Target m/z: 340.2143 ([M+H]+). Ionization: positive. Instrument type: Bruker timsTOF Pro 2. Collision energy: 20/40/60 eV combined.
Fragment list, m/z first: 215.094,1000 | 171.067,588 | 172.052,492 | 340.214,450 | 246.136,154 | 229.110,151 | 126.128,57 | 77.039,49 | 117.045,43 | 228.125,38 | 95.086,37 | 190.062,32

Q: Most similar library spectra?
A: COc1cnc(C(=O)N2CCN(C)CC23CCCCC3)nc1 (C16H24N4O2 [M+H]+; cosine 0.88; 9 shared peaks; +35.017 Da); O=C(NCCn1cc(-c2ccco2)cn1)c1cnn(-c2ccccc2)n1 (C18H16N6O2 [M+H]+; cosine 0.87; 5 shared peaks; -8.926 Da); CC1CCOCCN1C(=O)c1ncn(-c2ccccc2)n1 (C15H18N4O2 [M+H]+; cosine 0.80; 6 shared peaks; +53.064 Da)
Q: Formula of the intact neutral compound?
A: C19H25N5O
Q: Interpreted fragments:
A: 246.136 C12H16N5O+, 229.110 C12H13N4O+, 215.094 C11H11N4O+, 172.052 C9H6N3O+, 171.067 C9H7N4+
Q: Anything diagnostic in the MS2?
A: 77.039 = phenyl
Q: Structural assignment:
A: CN1CCN(C(=O)c2ncn(-c3ccccc3)n2)C2(CCCCC2)C1
